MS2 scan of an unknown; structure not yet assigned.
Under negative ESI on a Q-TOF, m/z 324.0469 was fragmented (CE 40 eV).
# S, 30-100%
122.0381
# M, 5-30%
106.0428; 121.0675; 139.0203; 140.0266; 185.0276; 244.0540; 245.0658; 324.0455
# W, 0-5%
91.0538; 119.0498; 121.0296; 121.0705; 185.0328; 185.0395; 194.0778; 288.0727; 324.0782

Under [M-H]-, neutral M equals 324.0469 + 1.0073 = 325.0542 Da.
Formula: C15H16ClNO3S, +0.7 ppm, RDBE 8 (one of 84 candidates at 10 ppm).
Sub-formulas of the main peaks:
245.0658 C14H13O2S-, loss of CH2ClNO
121.0675 C8H9O-, loss of C7H6ClNO2S
Bond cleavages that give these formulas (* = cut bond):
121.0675 *c1cc(C)ccc1OC
This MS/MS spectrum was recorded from COc1ccc(C)cc1S(=O)(=O)Nc1cc(Cl)ccc1C, which has the formula C15H16ClNO3S.
